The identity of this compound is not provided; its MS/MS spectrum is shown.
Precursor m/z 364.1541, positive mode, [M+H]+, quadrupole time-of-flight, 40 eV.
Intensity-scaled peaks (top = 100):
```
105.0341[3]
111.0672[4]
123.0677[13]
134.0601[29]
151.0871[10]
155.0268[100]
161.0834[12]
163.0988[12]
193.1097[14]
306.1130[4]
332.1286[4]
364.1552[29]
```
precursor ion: C17H23ClN5O2+
formula: C17H22ClN5O2
smiles: COc1ccc(CNC2CN(c3ccnc(N)n3)CC2OC)cc1Cl
name: rac-4-[(3S,4R)-3-{[(3-chloro-4-methoxyphenyl)methyl]amino}-4-methoxypyrrolidin-1-yl]pyrimidin-2-amine
